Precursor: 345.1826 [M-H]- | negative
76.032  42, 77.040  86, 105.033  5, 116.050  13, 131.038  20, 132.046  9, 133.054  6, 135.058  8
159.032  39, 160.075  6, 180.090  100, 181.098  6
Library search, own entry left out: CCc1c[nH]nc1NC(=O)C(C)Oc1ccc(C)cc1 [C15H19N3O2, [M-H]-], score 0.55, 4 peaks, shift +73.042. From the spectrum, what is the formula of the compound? C19H26N2O4. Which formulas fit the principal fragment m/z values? 180.090 C9H12N2O2-; 159.032 C9H5NO2-; 131.038 C8H5NO-; 77.040 C6H5-; 76.032 C6H4-. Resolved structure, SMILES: CC(C)N(CC(=O)N1CCCCCC1)C(=O)c1ccc(C(=O)O)cc1. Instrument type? Bruker timsTOF Pro 2. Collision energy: 60 eV. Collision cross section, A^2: 187.5.
